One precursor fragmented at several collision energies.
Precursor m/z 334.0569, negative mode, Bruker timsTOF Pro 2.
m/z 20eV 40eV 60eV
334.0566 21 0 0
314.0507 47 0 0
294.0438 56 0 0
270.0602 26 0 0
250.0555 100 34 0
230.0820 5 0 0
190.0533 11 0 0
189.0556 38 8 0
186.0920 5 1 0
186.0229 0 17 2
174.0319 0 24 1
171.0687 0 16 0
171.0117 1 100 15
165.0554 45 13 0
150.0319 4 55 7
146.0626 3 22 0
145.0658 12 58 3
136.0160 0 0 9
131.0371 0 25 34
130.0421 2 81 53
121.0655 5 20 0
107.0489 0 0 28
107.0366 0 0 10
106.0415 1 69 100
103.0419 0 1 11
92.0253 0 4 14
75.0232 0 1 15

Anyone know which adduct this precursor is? [M-H]-. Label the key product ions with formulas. 314.0507 C13H13FNO5S-; 294.0438 C13H12NO5S-; 270.0602 C12H13FNO3S-; 186.0229 C7H8NO3S-; 171.0117 C7H7O3S-; 107.0489 C7H7O-; 106.0415 C7H6O-; 92.0253 C6H4O-. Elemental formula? C13H15F2NO5S. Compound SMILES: C1(F)(F)CC(C)(NS(=O)(=O)c2ccc(C(=O)O)c(OC)c2)C1.
